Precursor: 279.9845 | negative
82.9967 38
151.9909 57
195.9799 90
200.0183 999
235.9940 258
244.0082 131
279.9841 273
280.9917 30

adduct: [M-H]-
formula: C12H8ClNO3S
fragments: 244.0082 C12H6NO3S-, 235.9940 C11H7ClNOS-, 200.0183 C11H6NOS-, 195.9799 C8H3ClNO3-, 151.9909 C7H3ClNO-, 82.9967 C4H3S-
groups: carboxylic acid; amide; benzene ring; thiophene; aryl chloride
name: 4-chloro-3-(thiophene-2-amido)benzoic acid
smiles: O=C(O)c1ccc(Cl)c(NC(=O)c2cccs2)c1
instrument: Bruker timsTOF Pro 2
collision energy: 20 eV
ccs: 156.1
